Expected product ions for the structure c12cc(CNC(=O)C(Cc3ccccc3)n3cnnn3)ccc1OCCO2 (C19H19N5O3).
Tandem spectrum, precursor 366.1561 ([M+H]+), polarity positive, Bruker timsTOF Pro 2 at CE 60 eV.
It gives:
strong (>30%): 77.039 [C6H5+] 123.045 [C7H7O2+] 149.060 [C9H9O2+]
medium (5-30%): 91.055 [C7H7+] 93.071 [C7H9+] 103.055 [C8H7+] 105.034 [C7H5O+] 121.065 [C8H9O+] 131.050 [C9H7O+]
weak (<5%): 120.081 [C8H10N+] 134.037 152.063 204.064 [C11H10NO3+]
Ion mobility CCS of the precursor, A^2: 188.2
